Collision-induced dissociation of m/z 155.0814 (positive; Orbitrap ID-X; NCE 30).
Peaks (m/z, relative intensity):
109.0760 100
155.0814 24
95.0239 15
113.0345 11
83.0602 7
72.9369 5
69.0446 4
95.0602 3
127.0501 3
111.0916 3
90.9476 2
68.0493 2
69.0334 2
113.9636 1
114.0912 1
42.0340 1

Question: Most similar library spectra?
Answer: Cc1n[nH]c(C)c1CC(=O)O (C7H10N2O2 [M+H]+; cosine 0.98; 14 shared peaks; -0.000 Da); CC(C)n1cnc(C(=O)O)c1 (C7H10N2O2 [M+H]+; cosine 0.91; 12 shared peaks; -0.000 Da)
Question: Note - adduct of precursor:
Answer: [M+H]+
Question: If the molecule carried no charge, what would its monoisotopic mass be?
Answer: 154.0742
Question: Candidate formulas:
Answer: C7H10N2O2 (-0.7 ppm)
Question: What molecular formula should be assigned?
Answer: C7H10N2O2
Question: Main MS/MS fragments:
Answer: 109.0760 C6H9N2+; 95.0239 C4H3N2O+; 83.0602 C4H7N2+
Question: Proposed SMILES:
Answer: Cc1nn(C)cc1CC(=O)O
